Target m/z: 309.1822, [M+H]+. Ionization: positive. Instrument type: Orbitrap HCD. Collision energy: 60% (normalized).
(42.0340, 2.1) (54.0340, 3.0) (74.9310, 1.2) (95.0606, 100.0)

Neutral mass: 308.1749. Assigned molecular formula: C17H20N6. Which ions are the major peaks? 95.0606 C5H7N2+. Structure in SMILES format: Cn1cc(CN2CCC3CN(c4ccc(C#N)cn4)CC32)cn1.
